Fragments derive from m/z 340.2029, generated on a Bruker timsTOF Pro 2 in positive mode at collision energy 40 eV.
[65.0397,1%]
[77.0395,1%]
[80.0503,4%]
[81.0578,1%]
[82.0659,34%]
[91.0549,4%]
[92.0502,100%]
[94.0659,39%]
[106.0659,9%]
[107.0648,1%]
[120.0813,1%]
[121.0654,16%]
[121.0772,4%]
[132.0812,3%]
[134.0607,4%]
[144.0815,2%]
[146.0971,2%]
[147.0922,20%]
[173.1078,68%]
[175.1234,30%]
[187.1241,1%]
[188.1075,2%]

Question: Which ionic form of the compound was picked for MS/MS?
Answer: [M+H]+
Question: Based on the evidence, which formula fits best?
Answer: C20H25N3O2
Question: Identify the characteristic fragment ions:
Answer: 91.0549 = benzyl/tropylium
Question: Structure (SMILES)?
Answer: COC(C(=O)NC1CCN(Cc2cccnc2)CC1)c1ccccc1
